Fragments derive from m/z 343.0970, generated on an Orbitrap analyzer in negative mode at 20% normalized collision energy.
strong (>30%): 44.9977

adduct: [M+HCOO]-
formula: C13H18N2O4S
smiles: CN(C)S(=O)(=O)c1ccc(C(=O)N2CC(CO)C2)cc1
